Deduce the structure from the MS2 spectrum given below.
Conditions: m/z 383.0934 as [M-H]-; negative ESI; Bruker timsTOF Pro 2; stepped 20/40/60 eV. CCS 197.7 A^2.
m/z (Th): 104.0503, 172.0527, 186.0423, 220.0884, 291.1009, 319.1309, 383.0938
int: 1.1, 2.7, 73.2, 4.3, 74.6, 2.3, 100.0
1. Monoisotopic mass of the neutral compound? 384.1005
2. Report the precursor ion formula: C17H15N6O3S-
3. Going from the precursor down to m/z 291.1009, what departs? C2H4O2S
4. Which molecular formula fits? C17H16N6O3S
5. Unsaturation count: 13
6. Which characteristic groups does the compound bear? amide, aniline nitrogen, sulfonamide, benzene ring, pyridine
7. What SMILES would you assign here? O=C(Nc1nnc(-c2ccccn2)[nH]1)c1cccc(N2CCCS2(=O)=O)c1
